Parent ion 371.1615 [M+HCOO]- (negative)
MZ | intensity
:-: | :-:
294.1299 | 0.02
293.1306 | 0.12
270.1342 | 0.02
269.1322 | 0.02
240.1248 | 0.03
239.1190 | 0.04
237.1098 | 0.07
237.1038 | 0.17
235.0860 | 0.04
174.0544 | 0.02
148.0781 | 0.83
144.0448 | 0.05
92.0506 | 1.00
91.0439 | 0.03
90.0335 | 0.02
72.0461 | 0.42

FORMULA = C19H22N2O3
FRAGMENTS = 293.1306 C18H17N2O2-; 237.1038 C15H13N2O-; 148.0781 C9H10NO-; 92.0506 C6H6N-; 72.0461 C3H6NO-
SMILES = CCC(=O)Nc1cccc(C(=O)Nc2cccc(C(C)OC)c2)c1
INSTRUMENT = Bruker timsTOF Pro 2
COLLISION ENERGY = 60 eV
CCS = 195.8
